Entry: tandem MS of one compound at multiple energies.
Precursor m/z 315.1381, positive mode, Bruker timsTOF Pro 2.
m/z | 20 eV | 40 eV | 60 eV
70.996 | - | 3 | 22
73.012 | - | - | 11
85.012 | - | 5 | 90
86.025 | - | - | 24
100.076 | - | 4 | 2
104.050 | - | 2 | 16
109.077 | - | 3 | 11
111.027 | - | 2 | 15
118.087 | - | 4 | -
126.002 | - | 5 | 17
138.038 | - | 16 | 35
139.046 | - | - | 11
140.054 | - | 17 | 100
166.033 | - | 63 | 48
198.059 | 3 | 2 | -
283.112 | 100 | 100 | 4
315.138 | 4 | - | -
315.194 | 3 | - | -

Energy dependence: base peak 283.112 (C13H19N2O3S+) at low CE -> 140.054 (C7H10NS+) at high CE.
Adduct	[M+H]+
Fragments	283.112 C13H19N2O3S+, 166.033 C8H8NOS+, 140.054 C7H10NS+, 139.046 C7H9NS+, 138.038 C7H8NS+, 126.002 C5H4NOS+, 86.025 C3H4NO2+
Formula	C14H22N2O4S
Smiles	COC(C)(C)c1nc(C)c(C(=O)N2CCC(O)(CO)C2)s1
